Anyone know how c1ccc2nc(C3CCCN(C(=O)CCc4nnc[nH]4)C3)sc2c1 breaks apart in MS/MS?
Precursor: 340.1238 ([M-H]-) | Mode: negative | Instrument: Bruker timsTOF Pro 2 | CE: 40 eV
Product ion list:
(81.0343,29)
(94.0416,289)
(121.0522,245)
(122.0361,710)
(134.0072,116)
(139.0630,119)
(188.0542,999)
